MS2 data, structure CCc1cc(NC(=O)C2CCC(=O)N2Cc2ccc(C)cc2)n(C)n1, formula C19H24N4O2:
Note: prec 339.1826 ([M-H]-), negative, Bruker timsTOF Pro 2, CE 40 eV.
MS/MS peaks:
[109.065, 24] [122.073, 2] [C6H8N3-] [124.088, 100] [C6H10N3-] [136.051, 4] [C6H6N3O-] [152.082, 3] [C7H10N3O-] [178.099, 57] [C9H12N3O-] [179.094, 3] [C8H11N4O-] [186.093, 6] [C12H12NO-] [234.111, 3] [C11H14N4O2-] [339.184, 68] [C19H23N4O2-]
